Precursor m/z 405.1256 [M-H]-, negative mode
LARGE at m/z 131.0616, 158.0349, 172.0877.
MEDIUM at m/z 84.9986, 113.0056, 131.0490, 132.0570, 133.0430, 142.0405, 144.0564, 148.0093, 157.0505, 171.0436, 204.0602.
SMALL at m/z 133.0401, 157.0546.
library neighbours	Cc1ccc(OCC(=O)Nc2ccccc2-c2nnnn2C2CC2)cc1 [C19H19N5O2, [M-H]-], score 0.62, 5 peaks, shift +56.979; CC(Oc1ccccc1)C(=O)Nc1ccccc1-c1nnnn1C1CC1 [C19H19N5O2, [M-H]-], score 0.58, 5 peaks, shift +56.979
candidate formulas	C19H18N8OS (+1.1 ppm), C16H16F6N6 (-2.9 ppm), C14H22F4N2O7 (-8.5 ppm), C24H17F3N2O (+8.8 ppm); 175 CHNOPSFCl formulas within 10 ppm
formula	C19H18N8OS
fragments	204.0602 C10H10N3S-, 172.0877 C10H10N3-
groups	amide; thioether; benzene ring
smiles	Cc1ccc(-n2c(C)nnc2SCC(=O)Nc2ccc(-n3cnnn3)cc2)cc1
instrument	Bruker timsTOF Pro 2
collision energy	60 eV
ccs	196.8
